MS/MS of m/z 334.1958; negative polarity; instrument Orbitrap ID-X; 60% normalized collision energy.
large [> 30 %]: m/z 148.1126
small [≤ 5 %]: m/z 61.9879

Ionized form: [M-H]-. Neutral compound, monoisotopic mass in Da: 335.2031. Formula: C18H29N3OS. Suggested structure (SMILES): CCCCc1ccc(NC(=S)NCCCN2CCOCC2)cc1.
